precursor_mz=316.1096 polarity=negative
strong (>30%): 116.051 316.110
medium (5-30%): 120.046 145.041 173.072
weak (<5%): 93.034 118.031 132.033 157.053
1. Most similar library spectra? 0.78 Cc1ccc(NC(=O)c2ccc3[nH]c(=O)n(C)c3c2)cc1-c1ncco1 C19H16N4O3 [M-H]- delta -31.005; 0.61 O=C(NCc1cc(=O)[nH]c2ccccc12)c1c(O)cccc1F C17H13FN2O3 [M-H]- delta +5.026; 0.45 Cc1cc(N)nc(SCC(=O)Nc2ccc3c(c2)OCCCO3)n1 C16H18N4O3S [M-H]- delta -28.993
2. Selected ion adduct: [M-H]-
3. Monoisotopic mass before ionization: 317.1164
4. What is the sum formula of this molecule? C19H15N3O2
5. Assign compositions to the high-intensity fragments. 173.072 C10H9N2O-, 145.041 C8H5N2O-, 132.033 C7H4N2O-, 120.046 C7H6NO-, 116.051 C8H6N-
6. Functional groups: amide; benzene ring; indole
7. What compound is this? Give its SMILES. c1cccc2c(C(=O)Nc3ccc4oc(C5CC5)nc4c3)c[nH]c12
8. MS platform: Bruker timsTOF Pro 2
9. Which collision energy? stepped 20/40/60 eV
10. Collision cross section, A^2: 198.8
